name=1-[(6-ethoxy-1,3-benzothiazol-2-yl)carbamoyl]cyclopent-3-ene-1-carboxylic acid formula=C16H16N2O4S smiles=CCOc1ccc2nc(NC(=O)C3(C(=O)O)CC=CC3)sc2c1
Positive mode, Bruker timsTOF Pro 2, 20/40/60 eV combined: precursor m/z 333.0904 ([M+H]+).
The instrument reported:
strong (>30%): 193.0071 [C8H5N2O2S+] 221.0385 [C10H9N2O2S+]
medium (5-30%): 165.0122 [C7H5N2OS+] 165.9962 223.0355 333.0910 [C16H17N2O4S+]
weak (<5%): 167.0190 195.0590 [C9H11N2OS+]
